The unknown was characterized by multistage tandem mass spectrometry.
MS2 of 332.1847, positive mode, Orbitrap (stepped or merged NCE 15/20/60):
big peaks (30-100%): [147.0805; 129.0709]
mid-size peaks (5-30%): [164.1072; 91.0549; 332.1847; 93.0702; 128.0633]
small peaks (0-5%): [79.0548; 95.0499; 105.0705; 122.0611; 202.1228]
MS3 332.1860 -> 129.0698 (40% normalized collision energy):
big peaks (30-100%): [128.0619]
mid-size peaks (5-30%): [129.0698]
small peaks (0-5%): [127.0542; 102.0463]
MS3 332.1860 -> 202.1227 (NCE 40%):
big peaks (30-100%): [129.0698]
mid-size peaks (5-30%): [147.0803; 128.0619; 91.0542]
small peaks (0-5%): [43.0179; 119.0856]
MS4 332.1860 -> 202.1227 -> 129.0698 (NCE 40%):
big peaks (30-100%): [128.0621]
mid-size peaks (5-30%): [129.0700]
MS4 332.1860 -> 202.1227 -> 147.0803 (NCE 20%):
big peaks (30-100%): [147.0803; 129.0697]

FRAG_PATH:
C19H26NO4+ -(C9H17NO4)-> C10H9+
C19H26NO4+ -(C6H10O3)-> C13H16NO+ -(C3H7NO)-> C10H9+
C19H26NO4+ -(C6H10O3)-> C13H16NO+ -(C3H5N)-> C10H11O+
Adduct	[M+H]+
Formula	C19H25NO4
Smiles	CC(C)c1ccccc1C(=O)NC1CCOC2(C1)CC(C(=O)O)C2
Name	8-[2-(propan-2-yl)benzamido]-5-oxaspiro[3.5]nonane-2-carboxylic acid
